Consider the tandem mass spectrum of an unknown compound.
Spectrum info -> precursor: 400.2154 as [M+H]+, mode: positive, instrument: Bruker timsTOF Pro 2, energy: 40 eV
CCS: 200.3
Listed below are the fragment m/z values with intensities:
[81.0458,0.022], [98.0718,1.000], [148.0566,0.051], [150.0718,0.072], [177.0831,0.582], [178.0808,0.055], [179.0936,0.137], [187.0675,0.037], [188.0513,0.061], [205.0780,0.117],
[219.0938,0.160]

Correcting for [M+H]+, the parent compound comes out at 400.2154 - 1.0073 = 399.2081 Da.
formula_candidates=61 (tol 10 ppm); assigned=C21H26FN5O2; error=+2.7 ppm; rdbe=11
MS2 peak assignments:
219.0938 C12H12FN2O+, loss of C9H15N3O
205.0780 C11H10FN2O+, loss of C10H17N3O
188.0513 C11H7FNO+, loss of C10H20N4O
177.0831 C10H10FN2+, loss of C11H17N3O2
150.0718 C9H9FN+, loss of C12H18N4O2
148.0566 C9H7FN+, loss of C12H20N4O2
98.0718 C4H8N3+, loss of C17H19FN2O2
Pieces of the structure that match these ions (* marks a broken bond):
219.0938 *C(Cc1c[nH]c2cc(F)ccc12)NC(C)=O
188.0513 *C(=O)C(*)Cc1c[nH]c2cc(F)ccc12
177.0831 *NC(*)Cc1c[nH]c2cc(F)ccc12
150.0718 *Cc1c[nH]c2cc(F)ccc12
The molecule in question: N-(1-tert-butyl-3-methyl-1H-pyrazol-5-yl)-2-acetamido-3-(6-fluoro-1H-indol-3-yl)propanamide (C21H26FN5O2), SMILES CC(=O)NC(Cc1c[nH]c2cc(F)ccc12)C(=O)Nc1cc(C)nn1C(C)(C)C.
